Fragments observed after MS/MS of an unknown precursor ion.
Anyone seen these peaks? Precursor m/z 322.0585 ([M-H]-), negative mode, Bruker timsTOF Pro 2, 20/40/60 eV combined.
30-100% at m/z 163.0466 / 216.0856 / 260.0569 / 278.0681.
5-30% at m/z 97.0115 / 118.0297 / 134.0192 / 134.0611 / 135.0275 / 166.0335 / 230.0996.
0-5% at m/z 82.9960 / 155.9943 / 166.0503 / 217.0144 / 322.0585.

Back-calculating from [M-H]-, 322.0585 + 1.0073 yields a neutral mass of 323.0658 Da.
Within 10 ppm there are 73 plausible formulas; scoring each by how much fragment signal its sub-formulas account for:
C12H18FNO4S2 -1.1 ppm, 97%
C8H15ClN7O3P -1.5 ppm, 92%
C10H12F3N5O2S -1.9 ppm, 85%
C15H17NO3S2 +2.4 ppm, 100%
C11H16F2N3O2PS -3.4 ppm, 100%
Candidate C15H17NO3S2 preferred (+2.4 ppm, RDBE 8); candidates such as C11H16F2N3O2PS achieve the same coverage only with more heteroatom kinds.
Assign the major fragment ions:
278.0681 C14H16NOS2-, loss of carbon dioxide (CO2)
260.0569 C14H14NS2-, loss of CH2O3
216.0856 C13H14NS-, loss of C2H2O3S
163.0466 C9H9NS-, loss of C6H7O3S
134.0192 C8H6S-, loss of C7H10NO3S
Confirmed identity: 4-({[(4-methanesulfinylphenyl)methyl](methyl)amino}methyl)thiophene-2-carboxylic acid, C15H17NO3S2, c1cc(CN(C)Cc2csc(C(=O)O)c2)ccc1S(C)=O
